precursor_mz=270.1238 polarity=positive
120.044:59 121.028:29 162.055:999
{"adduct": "[M+H]+", "formula": "C15H15N3O2", "precursor_ion": "C15H16N3O2+", "class": "Anilides", "name": "Tacedinaline", "smiles": "CC(=O)Nc1ccc(C(=O)Nc2ccccc2N)cc1", "instrument": "Orbitrap ID-X", "collision_energy": "NCE 20"}
